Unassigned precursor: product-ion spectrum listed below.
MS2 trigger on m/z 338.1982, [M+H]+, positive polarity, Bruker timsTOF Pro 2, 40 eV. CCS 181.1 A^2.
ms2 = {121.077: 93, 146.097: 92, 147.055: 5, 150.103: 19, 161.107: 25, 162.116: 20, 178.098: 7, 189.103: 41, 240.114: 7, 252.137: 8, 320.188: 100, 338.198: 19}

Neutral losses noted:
H2O (water) to 320.188
Formula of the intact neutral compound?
C19H23N5O
Tentative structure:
O=C(Nc1cccc(N2CCCC2)c1)c1cc(N2CCCC2)ncn1
